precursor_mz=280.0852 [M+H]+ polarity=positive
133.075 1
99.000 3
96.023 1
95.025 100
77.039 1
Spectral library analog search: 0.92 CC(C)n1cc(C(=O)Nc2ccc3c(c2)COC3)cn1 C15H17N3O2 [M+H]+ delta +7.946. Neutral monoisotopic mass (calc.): 279.0775. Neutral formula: C13H14ClN3O2. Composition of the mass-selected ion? C13H15ClN3O2+. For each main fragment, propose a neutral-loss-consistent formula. 95.025 C4H3N2O+. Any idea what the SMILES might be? c1cnn(C(C)C)c1C(=O)Nc1ccc(O)c(Cl)c1. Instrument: Bruker timsTOF Pro 2. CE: 60 eV. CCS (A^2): 168.2.
